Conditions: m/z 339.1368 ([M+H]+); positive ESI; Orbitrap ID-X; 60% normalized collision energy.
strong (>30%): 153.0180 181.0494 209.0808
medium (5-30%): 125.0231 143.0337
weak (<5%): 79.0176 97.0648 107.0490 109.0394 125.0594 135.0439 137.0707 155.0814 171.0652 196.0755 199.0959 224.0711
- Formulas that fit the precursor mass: C9H17ClF2N10 (+0.3 ppm), C16H22N2O4S (-1.5 ppm), C16H28ClFS2 (-2.9 ppm), C17H23O5P (+3.6 ppm); 35 CHNOPSFCl formulas within 5 ppm
- Suggest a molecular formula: C16H22N2O4S
- Major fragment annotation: 209.0808 C11H13O4+
- SMILES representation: c1(OCC)c(OCC)cc(C(=O)NC2=NCCS2)cc1OCC
- Any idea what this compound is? N-(4,5-dihydro-1,3-thiazol-2-yl)-3,4,5-triethoxybenzamide
